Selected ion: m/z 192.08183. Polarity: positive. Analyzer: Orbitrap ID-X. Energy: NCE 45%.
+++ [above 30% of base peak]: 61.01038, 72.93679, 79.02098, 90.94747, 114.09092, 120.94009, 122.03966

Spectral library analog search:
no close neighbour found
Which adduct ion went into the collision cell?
[M+H-H2O]+
Which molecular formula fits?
C11H12FNO2
Identify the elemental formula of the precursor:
C11H11FNO+
List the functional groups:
carboxylic acid; aniline nitrogen; benzene ring; pyrrolidine; aryl fluoride
Structure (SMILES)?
Fc1ccccc1N1CCC(C(=O)O)C1
